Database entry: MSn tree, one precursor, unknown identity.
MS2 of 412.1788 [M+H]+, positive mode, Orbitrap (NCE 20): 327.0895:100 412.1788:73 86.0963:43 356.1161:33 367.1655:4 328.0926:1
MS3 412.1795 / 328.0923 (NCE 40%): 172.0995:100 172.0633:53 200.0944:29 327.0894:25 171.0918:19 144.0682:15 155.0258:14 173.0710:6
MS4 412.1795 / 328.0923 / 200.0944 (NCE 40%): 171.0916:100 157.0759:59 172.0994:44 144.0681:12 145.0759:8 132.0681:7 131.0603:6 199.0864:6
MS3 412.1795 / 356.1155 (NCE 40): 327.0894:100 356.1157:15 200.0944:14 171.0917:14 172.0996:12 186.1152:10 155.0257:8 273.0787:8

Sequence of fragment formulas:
C23H27ClN3O2+, minus C4H8 gives C19H19ClN3O2+
{"formula": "C23H26ClN3O2", "smiles": "CC(C)(C)N1CC(c2nc3ccccc3n2CCOc2ccccc2Cl)CC1=O"}
